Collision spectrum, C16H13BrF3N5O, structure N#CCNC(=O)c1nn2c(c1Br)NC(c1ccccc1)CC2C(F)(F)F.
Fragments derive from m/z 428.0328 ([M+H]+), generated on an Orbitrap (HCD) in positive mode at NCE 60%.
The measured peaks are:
116.0493 100 C8H6N+
140.0494 13
141.0572 19
165.0511 54 C10H7F2+
168.9647 23
172.0557 13
185.0571 17 C10H8F3+
192.9647 18
196.0869 32
212.0682 13
219.9757 12
238.9426 22 C6H3BrF3N2+
264.0742 14 C13H9F3N3+
265.9534 27 C7H4BrF3N3+
293.9875 70
